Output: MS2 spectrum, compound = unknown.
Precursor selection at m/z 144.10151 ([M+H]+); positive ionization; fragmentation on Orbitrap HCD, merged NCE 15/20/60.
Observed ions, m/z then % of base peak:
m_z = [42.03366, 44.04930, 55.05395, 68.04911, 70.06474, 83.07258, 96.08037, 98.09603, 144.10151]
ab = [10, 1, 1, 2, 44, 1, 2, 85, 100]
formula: C7H13NO2
smiles: CN1CCCCC1C(=O)O
name: 1-Methylpiperidine-2-carboxylic acid
reported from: Erythrochiton brasiliensis
